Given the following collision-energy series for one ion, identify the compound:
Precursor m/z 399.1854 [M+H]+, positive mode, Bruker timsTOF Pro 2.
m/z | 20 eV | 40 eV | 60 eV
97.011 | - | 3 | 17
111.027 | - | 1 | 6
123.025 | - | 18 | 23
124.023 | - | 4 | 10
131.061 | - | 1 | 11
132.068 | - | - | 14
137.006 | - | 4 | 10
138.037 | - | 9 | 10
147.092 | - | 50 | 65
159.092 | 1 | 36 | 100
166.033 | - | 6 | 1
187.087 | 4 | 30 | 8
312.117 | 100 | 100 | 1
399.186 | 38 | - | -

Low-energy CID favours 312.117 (C17H18N3OS+), whereas high-energy CID favours 159.092 (C10H11N2+).
Provide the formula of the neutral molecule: C21H26N4O2S
Enter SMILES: CCc1nc2ccccc2n1CC(=O)NCC(c1cccs1)N1CCOCC1
Compound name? 2-(2-ethyl-1H-1,3-benzodiazol-1-yl)-N-[2-(morpholin-4-yl)-2-(thiophen-2-yl)ethyl]acetamide
